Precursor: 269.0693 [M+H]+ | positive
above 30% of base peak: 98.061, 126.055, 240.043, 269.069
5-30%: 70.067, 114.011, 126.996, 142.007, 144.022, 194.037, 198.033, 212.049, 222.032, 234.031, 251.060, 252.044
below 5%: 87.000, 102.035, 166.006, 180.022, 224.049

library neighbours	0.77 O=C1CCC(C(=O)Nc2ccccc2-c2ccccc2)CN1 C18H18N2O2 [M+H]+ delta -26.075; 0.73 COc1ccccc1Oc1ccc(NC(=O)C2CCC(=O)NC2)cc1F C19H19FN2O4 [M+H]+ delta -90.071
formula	C12H13ClN2O3
fragments	240.043 C11H11ClNO3+, 126.055 C6H8NO2+, 98.061 C5H8NO+
smiles	O=C1CCC(C(=O)Nc2cc(Cl)ccc2O)CN1
instrument	Bruker timsTOF Pro 2
collision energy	stepped 20/40/60 eV
